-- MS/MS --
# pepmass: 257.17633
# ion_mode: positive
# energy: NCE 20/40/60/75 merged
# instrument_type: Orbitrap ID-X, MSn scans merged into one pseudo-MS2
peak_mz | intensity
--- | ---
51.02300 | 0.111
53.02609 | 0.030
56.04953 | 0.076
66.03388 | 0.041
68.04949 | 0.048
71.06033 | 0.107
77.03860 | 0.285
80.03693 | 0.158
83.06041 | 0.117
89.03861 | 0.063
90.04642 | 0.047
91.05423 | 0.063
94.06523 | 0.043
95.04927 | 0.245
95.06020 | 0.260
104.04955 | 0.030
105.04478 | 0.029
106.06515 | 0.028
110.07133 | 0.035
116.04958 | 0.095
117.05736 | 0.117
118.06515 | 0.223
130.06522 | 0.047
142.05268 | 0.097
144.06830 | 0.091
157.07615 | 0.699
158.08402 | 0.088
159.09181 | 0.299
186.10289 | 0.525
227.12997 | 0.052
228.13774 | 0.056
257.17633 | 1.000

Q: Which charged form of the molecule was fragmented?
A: [M+H]+
Q: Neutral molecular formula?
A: C15H20N4
Q: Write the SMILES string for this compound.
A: c1cccc(N(CC)c2cc(=NC)n(C)c(C)n2)c1
